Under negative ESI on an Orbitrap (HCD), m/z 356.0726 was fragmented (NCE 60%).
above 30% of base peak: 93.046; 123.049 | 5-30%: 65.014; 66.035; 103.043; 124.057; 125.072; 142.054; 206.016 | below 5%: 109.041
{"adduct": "[M-H]-", "neutral_mass": "357.0795", "formula": "C14H16FN3O5S", "rdbe": "8", "groups": "carboxylic acid; methoxy; aniline nitrogen; sulfonamide; benzene ring; pyrazole; aryl fluoride", "smiles": "COCCn1cc(S(=O)(=O)Nc2c(F)ccc(C)c2C(=O)O)cn1"}
